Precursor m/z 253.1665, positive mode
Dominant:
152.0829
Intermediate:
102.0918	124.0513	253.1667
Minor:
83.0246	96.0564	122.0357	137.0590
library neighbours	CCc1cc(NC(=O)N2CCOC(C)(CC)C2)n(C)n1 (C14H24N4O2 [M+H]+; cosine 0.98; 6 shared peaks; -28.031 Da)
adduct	[M+H]+
formula	C12H20N4O2
fragments	152.0829 C7H10N3O+; 124.0513 C5H6N3O+; 102.0918 C5H12NO+
smiles	CCc1cc(NC(=O)N2CCC(CO)C2)n(C)n1
instrument	Bruker timsTOF Pro 2
collision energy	20/40/60 eV combined
ccs	163.9
